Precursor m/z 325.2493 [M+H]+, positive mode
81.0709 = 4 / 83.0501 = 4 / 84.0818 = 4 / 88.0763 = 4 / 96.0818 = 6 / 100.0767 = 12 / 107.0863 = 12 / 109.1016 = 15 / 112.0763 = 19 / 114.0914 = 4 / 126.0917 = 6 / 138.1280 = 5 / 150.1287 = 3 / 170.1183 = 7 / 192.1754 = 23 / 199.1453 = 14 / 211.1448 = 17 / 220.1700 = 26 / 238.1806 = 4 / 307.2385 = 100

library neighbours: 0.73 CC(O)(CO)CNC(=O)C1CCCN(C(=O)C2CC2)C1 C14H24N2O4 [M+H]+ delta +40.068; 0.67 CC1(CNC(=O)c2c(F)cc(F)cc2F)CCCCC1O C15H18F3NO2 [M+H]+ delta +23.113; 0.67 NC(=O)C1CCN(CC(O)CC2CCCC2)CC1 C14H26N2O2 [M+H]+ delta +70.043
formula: C18H32N2O3
fragments: 307.2385 C18H31N2O2+, 220.1700 C14H22NO+, 211.1448 C11H19N2O2+, 192.1754 C13H22N+, 112.0763 C6H10NO+
smiles: CC1CCC(O)(CN2CC(C)C(C(=O)N3CCOCC3)C2)CC1
instrument: Bruker timsTOF Pro 2
collision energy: 40 eV
ccs: 182.6
